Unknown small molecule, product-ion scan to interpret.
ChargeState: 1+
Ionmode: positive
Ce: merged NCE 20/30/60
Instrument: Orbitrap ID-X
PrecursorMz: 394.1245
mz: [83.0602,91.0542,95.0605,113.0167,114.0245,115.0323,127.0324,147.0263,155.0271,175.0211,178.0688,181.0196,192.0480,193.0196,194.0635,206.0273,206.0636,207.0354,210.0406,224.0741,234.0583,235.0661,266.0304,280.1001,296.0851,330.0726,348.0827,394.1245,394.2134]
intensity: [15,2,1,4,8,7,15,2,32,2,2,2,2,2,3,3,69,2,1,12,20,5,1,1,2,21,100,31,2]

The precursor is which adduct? [M+H]+. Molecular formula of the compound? C18H23N3O3S2. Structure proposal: CCOC(=O)c1c(NC(=O)CSc2nccn2C)sc2c1CCCCC2.
